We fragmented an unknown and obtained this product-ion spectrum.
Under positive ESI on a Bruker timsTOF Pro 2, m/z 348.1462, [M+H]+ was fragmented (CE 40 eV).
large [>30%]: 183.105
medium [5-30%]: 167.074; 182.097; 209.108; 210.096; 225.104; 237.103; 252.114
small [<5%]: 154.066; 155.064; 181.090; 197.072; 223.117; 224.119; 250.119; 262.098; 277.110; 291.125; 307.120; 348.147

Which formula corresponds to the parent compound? C19H17N5O2
Can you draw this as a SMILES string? Cc1ccc2nc(C3CC3)cc(-c3nc(Cc4noc(C)n4)no3)c2c1
